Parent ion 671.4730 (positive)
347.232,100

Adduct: [2M+Na]+
Neutral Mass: 324.2413
Formula: C18H32N2O3
Instrument: Bruker timsTOF Pro 2
Collision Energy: 60 eV
Ccs: 278.6
